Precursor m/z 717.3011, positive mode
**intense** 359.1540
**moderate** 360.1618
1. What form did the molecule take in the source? [2M+H]+
2. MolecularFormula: C18H22N4O2S
3. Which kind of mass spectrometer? Bruker timsTOF Pro 2
4. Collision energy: 40 eV
5. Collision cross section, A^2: 294.0
